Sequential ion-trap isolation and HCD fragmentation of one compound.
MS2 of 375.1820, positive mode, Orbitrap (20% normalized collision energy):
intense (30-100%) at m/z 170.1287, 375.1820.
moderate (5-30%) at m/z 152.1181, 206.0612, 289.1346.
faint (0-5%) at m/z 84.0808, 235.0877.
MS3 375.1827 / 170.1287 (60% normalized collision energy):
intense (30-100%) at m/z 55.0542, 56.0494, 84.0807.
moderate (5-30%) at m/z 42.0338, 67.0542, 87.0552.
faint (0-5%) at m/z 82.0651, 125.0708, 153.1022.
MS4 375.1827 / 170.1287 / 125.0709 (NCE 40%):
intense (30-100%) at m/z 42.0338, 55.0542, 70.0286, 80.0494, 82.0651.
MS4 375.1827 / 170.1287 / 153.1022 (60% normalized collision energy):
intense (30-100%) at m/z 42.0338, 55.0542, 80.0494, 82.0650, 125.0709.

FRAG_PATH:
C19H24FN4O3+, minus C11H8FNO2 gives C8H16N3O+, minus C2H7N gives C6H9N2O+
C19H24FN4O3+, minus C11H8FNO2 gives C8H16N3O+, minus H3N gives C8H13N2O+
Q: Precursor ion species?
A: [M+H]+
Q: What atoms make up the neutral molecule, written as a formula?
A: C19H23FN4O3
Q: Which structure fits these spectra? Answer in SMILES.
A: O=C(C1CCN(c2ccc(F)cc2)C1=O)N1CCC(N2CCNC2=O)CC1
